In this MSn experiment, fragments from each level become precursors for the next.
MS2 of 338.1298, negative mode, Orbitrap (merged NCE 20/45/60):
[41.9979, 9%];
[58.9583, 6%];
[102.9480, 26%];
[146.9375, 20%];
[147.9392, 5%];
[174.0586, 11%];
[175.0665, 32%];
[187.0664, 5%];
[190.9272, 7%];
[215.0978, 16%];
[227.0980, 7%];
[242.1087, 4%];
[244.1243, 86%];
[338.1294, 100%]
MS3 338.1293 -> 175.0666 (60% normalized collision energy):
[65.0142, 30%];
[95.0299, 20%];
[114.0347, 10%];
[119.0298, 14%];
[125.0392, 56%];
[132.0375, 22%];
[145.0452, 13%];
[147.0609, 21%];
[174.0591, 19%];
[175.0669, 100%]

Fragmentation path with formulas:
C19H17FN3O2- -(C9H9NO2)-> C10H8FN2-
1. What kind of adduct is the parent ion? [M-H]-
2. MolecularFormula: C19H18FN3O2
3. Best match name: 3-[3-(4-FLUOROPHENYL)-1H-PYRAZOL-5-YL]-1-(FURAN-3-CARBONYL)PIPERIDINE
4. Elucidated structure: N1(C(=O)c2ccoc2)CCCC(c2cc(-c3ccc(F)cc3)n[nH]2)C1
